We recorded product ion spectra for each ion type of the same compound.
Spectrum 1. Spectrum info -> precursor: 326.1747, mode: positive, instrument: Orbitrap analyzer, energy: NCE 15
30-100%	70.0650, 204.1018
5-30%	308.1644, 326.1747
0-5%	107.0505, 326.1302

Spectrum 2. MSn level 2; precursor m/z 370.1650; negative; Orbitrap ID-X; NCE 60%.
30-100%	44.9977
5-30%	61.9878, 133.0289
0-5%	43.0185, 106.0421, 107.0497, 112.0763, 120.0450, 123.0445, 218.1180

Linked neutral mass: 325.1674 from 326.1747 as [M+H]+, 325.1668 from 370.1650 as [M+HCOO]-
1. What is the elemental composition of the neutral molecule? C20H23NO3
2. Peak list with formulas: from the [M+H]+ precursor, 308.1644 C20H22NO2+; 204.1018 C12H14NO2+; 70.0650 C4H8N+
3. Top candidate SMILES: O=C(Cc1ccc(O)cc1)N1CCCC1CC(O)c1ccccc1
